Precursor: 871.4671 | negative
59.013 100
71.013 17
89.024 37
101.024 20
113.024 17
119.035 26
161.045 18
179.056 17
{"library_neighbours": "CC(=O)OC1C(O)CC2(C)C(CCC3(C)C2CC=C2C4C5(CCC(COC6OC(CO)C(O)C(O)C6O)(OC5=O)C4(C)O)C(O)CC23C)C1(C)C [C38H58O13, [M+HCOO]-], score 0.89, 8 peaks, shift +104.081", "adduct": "[M+HCOO]-", "formula": "C43H70O15", "fragments": "179.056 C6H11O6-; 161.045 C6H9O5-; 119.035 C4H7O4-; 113.024 C5H5O3-; 101.024 C4H5O3-; 89.024 C3H5O3-; 71.013 C3H3O2-; 59.013 C2H3O2-", "diagnostic_ions": "113.024 = hexuronic-acid or hexose ring fragment; 59.013 = acetate or sugar cross-ring ion", "groups": "ester, alcohol, glycoside, steroid-type tetracycle", "smiles": "CC(=O)OC1C(OC2CCC34CC35CCC3(C)C(C6(C)CCC(C(C)(C)O)O6)C(O)CC3(C)C5CC(OC3OC(CO)C(O)C(O)C3O)C4C2(C)C)OCC(O)C1O", "name": "Astragaloside II", "reported_from": "Astragalus mongholicus, Astragalus membranaceus, Astragalus oleifolius, Astragalus trigonus and others", "instrument": "Orbitrap ID-X", "collision_energy": "30% (normalized)"}
